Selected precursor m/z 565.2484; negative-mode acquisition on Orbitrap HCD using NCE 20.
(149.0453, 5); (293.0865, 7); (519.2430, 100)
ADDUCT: [M+HCOO]-
NEUTRAL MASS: 520.2520
CANDIDATE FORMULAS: C26H40ClF3N2OS (0.0 ppm), C24H40O12 (-3.4 ppm), C26H38Cl2N6O (+3.4 ppm); 137 CHNOPSFCl formulas within 5 ppm
FORMULA: C24H40O12
PRECURSOR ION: C25H41O14-
CLASS: Fatty acyl glycosides
SMILES: C1C(=O)CC(C)C(O)(C=CC(C)OC2OC(COC3OCC(O)C(O)C3O)C(O)C(O)C2O)C1(C)C
